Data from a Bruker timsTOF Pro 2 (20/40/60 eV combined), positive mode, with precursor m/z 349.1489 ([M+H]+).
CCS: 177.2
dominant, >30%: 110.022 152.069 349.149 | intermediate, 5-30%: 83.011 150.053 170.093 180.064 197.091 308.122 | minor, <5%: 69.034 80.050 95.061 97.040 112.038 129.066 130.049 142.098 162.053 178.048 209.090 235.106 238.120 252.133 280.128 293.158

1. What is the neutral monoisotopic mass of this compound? 348.1409
2. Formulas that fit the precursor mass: C14H19F3N4O3 (+2.0 ppm), C14H28ClF2O3P (-4.7 ppm), C12H16F4N8 (-5.1 ppm); 72 CHNOPSFCl formulas within 10 ppm
3. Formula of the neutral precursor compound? C14H19F3N4O3
4. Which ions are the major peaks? 180.064 C7H9F3NO+; 152.069 C6H9F3N+; 110.022 C3H3F3N+
5. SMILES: Cc1noc(COC2CN(C(=O)C3CCN(CC(F)(F)F)C3)C2)n1
6. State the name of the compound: 3-methyl-5-[({1-[1-(2,2,2-trifluoroethyl)pyrrolidine-3-carbonyl]azetidin-3-yl}oxy)methyl]-1,2,4-oxadiazole
